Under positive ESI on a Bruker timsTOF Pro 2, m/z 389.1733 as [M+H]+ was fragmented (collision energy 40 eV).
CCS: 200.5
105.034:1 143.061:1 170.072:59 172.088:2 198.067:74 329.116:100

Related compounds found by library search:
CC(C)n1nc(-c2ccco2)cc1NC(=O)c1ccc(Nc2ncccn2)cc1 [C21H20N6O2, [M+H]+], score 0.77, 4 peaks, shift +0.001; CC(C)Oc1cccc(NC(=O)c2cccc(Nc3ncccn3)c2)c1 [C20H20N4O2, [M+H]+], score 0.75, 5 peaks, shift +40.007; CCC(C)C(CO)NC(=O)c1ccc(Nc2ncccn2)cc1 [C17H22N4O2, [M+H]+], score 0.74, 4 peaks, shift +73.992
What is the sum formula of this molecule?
C21H20N6O2
Fragment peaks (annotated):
329.116 C18H13N6O+, 198.067 C11H8N3O+, 170.072 C10H8N3+
Identify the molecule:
N-[3-(furan-2-yl)-1-(propan-2-yl)-1H-pyrazol-5-yl]-3-[(pyrimidin-2-yl)amino]benzamide
Identify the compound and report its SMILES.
CC(C)n1nc(-c2ccco2)cc1NC(=O)c1cccc(Nc2ncccn2)c1
